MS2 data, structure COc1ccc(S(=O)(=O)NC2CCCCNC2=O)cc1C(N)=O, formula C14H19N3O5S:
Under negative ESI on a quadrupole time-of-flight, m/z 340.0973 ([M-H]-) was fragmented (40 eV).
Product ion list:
MZ 171.0101; intensity 1000
MZ 186.0228; intensity 582
MZ 150.0562; intensity 254
MZ 135.0320; intensity 197
MZ 107.0503; intensity 190
MZ 214.0179; intensity 179
MZ 297.0914; intensity 139
MZ 141.0011; intensity 88
MZ 156.0116; intensity 62
MZ 155.9880; intensity 54
MZ 107.0378; intensity 31
MZ 108.0226; intensity 28
MZ 156.9953; intensity 27
MZ 269.0971; intensity 22
Collision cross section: 174.8
